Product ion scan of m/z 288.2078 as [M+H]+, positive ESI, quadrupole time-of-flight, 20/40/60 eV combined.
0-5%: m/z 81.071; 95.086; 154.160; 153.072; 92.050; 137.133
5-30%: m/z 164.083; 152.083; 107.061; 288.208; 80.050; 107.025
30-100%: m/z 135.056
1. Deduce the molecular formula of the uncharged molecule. C17H25N3O
2. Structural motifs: amide, imidazole
3. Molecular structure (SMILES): CC(C)C1N(C(=O)c2c[nH]c(C3CC3)n2)CC12CCCC2
